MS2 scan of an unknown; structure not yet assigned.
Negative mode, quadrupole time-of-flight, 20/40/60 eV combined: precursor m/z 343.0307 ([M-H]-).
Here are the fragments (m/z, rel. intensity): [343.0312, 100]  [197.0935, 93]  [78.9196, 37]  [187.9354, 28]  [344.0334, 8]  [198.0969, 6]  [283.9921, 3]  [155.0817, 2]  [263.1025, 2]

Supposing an [M-H]- ion, M works out to 343.0307 + 1.0073 = 344.0380 Da.
Allowing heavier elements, C13H17BrN2O4 fits at +2.3 ppm (RDBE 6).
Proposed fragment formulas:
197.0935 C9H13N2O3-, loss of C4H3BrO
187.9354 C5H3BrNO2-, loss of C8H13NO2
78.9196 Br-, loss of C13H16N2O4; bromide
Suggested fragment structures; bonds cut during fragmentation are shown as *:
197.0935 *C(=O)NC(CC(N)=O)C1CCOCC1
187.9354 *NC(=O)c1ccc(Br)o1
Spectrum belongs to 3-[(5-bromofuran-2-yl)formamido]-3-(oxan-4-yl)propanamide (C13H17BrN2O4); structure given as O1CCC(C(CC(N)=O)NC(=O)c2ccc(Br)o2)CC1.
